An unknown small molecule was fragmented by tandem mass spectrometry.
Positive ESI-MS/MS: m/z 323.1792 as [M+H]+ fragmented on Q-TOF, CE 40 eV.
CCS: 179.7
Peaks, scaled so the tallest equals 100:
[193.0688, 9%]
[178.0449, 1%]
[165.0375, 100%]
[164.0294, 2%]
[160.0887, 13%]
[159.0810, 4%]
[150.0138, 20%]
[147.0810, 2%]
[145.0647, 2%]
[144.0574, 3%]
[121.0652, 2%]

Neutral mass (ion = [M+H]+): 323.1792 - 1.0073 = 322.1719 Da.
Neutral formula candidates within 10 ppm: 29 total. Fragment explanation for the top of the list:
C17H26N2O2S +1.3 ppm, 99%
C12H27ClN6S +4.0 ppm, 73%
C10H23FN8OS +6.1 ppm, 36%
C17H26N2O2S is favoured by the fragmentation data (+1.3 ppm; RDBE 6).
Top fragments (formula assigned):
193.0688 C11H13OS+, loss of C6H14N2O
165.0375 C9H9OS+, loss of C8H18N2O
160.0887 C11H12O+, loss of C6H15N2OS
159.0810 C11H11O+, loss of C6H16N2OS
150.0138 C8H6OS+, loss of C9H21N2O
Explained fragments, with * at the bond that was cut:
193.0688 *C1CCCSc2ccc(OC)cc21
165.0375 *CCSc1ccc(OC)cc1*
150.0138 *CSc1ccc(OC)cc1*
Compound: 3-[(7-methoxy-2,3,4,5-tetrahydro-1-benzothiepin-5-yl)amino]-N,2,2-trimethylpropanamide. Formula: C17H26N2O2S. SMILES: CNC(=O)C(C)(C)CNC1CCCSc2ccc(OC)cc21.
